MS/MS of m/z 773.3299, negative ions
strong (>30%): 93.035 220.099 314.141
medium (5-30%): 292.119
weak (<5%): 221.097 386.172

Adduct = [2M-H]-
Neutral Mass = 387.1682
Formula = C21H25NO6
Smiles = Cc1oc(C(=O)N(CCC(=O)O)C2CCOCC2)cc1COc1ccccc1
Name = 3-{1-[5-methyl-4-(phenoxymethyl)furan-2-yl]-N-(oxan-4-yl)formamido}propanoic acid
Instrument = Bruker timsTOF Pro 2
Collision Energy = 60 eV
Ccs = 278.6
